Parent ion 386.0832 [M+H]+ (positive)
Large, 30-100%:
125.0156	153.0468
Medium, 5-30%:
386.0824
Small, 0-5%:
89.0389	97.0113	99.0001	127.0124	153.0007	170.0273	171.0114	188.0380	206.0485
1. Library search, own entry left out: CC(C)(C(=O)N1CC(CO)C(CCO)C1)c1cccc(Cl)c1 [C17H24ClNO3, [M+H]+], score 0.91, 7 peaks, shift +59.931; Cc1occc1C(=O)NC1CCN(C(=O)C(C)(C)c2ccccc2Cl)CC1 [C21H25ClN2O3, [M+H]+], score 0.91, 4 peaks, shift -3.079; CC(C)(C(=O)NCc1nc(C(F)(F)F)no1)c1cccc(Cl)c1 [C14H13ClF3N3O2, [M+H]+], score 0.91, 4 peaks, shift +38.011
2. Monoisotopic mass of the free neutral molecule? 385.0751
3. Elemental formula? C17H20ClNO5S
4. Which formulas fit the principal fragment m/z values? 153.0468 C9H10Cl+; 125.0156 C7H6Cl+
5. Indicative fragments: 125.0156 = chlorobenzyl
6. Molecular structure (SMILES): CC(C)(C(=O)N1CC2(C1)C(C(=O)O)CCS2(=O)=O)c1ccccc1Cl
7. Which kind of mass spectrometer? Bruker timsTOF Pro 2
8. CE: 20/40/60 eV combined
9. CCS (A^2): 179.8
